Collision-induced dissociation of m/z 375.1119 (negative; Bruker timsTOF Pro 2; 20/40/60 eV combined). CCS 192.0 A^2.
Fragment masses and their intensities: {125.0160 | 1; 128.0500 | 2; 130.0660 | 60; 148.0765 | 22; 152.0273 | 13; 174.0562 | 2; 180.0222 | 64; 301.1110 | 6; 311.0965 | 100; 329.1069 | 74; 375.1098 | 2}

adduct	[M+HCOO]-
neutral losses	CH2O2 (formic acid from the adduct) to 329.1069
formula	C18H19ClN2O2
smiles	c1(CNC(=O)NC2c3ccccc3CC2O)ccc(Cl)c(C)c1
name	1-[(4-chloro-3-methylphenyl)methyl]-3-(2-hydroxy-2,3-dihydro-1H-inden-1-yl)urea
